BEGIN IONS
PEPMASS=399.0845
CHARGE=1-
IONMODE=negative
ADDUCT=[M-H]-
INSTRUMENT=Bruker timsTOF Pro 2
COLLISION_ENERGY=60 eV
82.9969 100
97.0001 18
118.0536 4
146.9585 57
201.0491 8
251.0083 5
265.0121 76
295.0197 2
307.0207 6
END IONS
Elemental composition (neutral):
C20H20N2O3S2
Can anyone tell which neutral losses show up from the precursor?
C7H8 (toluene) to 307.0207
Double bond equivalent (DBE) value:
12
Structure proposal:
O=C(Cc1ccc(NS(=O)(=O)c2cccs2)cc1)NCCc1ccccc1
